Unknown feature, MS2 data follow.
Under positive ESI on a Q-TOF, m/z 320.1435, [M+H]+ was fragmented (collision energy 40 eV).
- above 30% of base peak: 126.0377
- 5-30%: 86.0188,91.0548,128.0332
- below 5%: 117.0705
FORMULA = C16H21N3O2S
SMILES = C(O)C(Cc1ccccc1)NC(=O)NCc1nc(C)c(C)s1
